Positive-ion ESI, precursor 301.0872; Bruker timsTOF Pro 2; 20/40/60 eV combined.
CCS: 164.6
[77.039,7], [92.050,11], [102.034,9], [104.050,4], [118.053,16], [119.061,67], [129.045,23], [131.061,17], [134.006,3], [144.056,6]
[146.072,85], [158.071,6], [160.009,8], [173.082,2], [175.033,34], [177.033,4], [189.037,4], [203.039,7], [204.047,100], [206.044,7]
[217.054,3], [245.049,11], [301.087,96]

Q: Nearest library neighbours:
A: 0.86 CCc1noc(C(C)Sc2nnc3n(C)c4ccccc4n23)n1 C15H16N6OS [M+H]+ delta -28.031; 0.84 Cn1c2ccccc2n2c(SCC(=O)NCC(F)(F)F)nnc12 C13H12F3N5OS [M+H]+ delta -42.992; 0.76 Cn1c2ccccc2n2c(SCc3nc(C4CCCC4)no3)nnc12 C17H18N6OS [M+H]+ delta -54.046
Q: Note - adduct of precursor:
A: [M+H]+
Q: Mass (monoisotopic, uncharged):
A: 300.0793
Q: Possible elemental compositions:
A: C17H13FO4 (+0.5 ppm), C10H21O6PS (+0.9 ppm), C13H12N6OS (+2.0 ppm); 55 CHNOPSFCl formulas within 10 ppm
Q: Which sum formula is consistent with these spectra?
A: C13H12N6OS
Q: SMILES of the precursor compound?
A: c12nnc(SCc3nc(C)no3)n1c1ccccc1n2C
